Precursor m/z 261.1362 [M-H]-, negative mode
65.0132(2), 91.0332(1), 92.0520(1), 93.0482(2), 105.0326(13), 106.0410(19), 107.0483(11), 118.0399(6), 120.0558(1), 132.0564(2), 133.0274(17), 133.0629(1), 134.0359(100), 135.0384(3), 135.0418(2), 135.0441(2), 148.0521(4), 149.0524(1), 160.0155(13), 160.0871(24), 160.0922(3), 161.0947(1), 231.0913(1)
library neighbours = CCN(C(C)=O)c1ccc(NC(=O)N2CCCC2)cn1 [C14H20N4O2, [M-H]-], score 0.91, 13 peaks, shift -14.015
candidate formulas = C13H18N4O2 (+1.9 ppm), C13H26OS2 (+3.7 ppm), C8H18F4N4O (+6.9 ppm), C12H22O6 (+7.0 ppm); 8 CHNOPSFCl formulas within 10 ppm
formula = C13H18N4O2
precursor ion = C13H17N4O2-
smiles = CC(=O)N(C)c1ccc(NC(=O)N2CCCC2)cn1
name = N-[6-(N-methylacetamido)pyridin-3-yl]pyrrolidine-1-carboxamide
instrument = Bruker timsTOF Pro 2
collision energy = 60 eV
ccs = 168.6
